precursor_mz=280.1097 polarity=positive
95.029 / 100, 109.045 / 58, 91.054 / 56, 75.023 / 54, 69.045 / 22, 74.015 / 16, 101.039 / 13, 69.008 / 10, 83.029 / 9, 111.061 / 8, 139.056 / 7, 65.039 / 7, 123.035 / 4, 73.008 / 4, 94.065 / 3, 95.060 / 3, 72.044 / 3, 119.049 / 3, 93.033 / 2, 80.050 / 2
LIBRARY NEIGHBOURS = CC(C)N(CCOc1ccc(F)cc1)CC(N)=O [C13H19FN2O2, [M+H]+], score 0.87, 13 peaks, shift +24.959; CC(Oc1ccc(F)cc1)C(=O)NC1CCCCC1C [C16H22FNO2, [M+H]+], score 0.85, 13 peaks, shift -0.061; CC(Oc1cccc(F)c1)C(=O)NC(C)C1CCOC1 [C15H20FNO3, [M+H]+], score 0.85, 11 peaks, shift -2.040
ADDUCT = [M+H]+
NEUTRAL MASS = 279.1019
CANDIDATE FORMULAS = C13H14FN3O3 (+1.8 ppm), C8H18ClN7S (-3.1 ppm), C9H13N9S (+3.4 ppm), C13H17N3O2S (-6.2 ppm), C8H14F5N3O2 (+6.5 ppm); 25 CHNOPSFCl formulas within 10 ppm
FORMULA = C13H14FN3O3
FRAGMENTS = 109.045 C7H6F+; 95.029 C6H4F+; 91.054 C7H7+; 75.023 C6H3+; 69.045 C3H5N2+
DIAGNOSTIC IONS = 109.045 = fluorobenzyl
SMILES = CCc1nonc1NC(=O)C(C)Oc1ccccc1F
INSTRUMENT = Bruker timsTOF Pro 2
COLLISION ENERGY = 60 eV
CCS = 158.0
